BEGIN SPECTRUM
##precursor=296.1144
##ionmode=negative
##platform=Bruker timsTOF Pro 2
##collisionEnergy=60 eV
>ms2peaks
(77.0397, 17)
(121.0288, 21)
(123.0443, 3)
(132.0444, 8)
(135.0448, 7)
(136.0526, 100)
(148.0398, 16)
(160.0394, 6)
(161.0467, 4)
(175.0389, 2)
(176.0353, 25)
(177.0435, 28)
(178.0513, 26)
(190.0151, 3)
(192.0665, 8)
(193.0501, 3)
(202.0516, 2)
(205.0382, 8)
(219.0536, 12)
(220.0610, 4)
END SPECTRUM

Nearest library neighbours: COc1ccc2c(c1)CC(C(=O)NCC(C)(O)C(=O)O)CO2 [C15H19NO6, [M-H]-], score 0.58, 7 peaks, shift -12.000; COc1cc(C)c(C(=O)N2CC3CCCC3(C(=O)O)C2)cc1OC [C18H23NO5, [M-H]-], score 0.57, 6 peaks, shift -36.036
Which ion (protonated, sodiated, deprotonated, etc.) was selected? [M-H]-
Enter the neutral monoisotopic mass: 297.1212
Top-ranked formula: C14H19NO6
What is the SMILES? COc1cc(C(=O)NCC(C)(O)C(=O)O)cc(OC)c1C
